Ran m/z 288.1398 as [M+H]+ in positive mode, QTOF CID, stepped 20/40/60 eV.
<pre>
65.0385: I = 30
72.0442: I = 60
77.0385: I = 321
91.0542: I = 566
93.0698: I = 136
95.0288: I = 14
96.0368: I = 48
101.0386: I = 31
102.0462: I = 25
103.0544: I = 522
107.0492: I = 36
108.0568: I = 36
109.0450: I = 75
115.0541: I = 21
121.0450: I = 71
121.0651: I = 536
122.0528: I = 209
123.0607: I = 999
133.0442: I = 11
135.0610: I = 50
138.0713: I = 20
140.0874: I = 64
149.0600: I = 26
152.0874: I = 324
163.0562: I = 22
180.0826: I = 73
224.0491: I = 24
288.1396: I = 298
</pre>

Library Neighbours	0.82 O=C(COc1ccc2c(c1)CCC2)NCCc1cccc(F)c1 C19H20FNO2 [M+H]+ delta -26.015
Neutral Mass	287.1322
Candidate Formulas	C17H18FNO2 (+1.3 ppm), C14H19F2NO3 (-2.7 ppm), C12H21N3O3S (+7.5 ppm), C10H23FNO5P (+9.5 ppm); 24 CHNOPSFCl formulas within 10 ppm
Formula	C17H18FNO2
Groups	amide; benzene ring; aryl fluoride
Smiles	Cc1ccc(OCC(=O)NCCc2ccc(F)cc2)cc1
